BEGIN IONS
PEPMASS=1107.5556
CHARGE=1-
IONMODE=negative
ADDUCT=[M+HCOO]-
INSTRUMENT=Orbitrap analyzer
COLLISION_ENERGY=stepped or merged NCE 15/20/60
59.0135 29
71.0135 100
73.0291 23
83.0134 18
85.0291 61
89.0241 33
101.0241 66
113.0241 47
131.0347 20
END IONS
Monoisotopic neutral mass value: 1062.5611. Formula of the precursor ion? C53H87O24-. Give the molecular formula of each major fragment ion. 101.0241 C4H5O3-; 85.0291 C4H5O2-; 71.0135 C3H3O2-. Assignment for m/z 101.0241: C4H5O3-. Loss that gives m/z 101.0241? C49H82O21. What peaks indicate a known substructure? 113.0241 = hexuronic-acid or hexose ring fragment; 59.0135 = acetate or sugar cross-ring ion. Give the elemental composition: C52H86O22. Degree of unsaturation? 10. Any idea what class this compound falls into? Triterpenoids. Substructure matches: alcohol, glycoside. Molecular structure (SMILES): CC1(C)CCC23COC4(CCC5C6(C)CCC(OC7OCC(OC8OC(CO)C(O)C(O)C8OC8OCC(O)C(O)C8O)C(O)C7OC7OC(CO)C(O)C(O)C7O)C(C)(CO)C6CCC5(C)C4(C)CC2O)C3C1. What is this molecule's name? desglucoanagalloside B. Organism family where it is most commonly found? Primulaceae.
